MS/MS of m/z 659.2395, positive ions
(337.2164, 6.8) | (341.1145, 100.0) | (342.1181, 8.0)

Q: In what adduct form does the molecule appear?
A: [2M+Na]+
Q: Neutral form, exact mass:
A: 318.1247
Q: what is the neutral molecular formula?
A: C16H19ClN4O
Q: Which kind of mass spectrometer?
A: Bruker timsTOF Pro 2
Q: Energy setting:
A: 20 eV
Q: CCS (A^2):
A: 259.0
